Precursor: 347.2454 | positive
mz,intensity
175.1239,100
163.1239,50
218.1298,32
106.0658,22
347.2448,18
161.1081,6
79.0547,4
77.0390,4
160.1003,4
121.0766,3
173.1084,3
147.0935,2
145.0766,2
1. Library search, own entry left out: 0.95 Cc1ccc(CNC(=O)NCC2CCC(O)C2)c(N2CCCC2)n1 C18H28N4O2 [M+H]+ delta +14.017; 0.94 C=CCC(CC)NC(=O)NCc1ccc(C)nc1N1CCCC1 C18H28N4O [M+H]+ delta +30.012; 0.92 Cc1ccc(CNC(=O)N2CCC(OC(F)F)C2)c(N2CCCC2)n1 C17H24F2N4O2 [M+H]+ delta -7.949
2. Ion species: [M+H]+
3. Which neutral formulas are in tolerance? C17H35N2O3P (-1.2 ppm), C19H30N4O2 (+3.6 ppm), C9H28F2N10O2 (+4.8 ppm); 15 CHNOPSFCl formulas within 10 ppm
4. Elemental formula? C19H30N4O2
5. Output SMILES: C1(CNC(=O)NCc2ccc(C)nc2N2CCCC2)(COC)CCC1
6. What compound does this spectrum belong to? 3-{[1-(methoxymethyl)cyclobutyl]methyl}-1-{[6-methyl-2-(pyrrolidin-1-yl)pyridin-3-yl]methyl}urea
7. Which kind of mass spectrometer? Bruker timsTOF Pro 2
8. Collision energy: stepped 20/40/60 eV
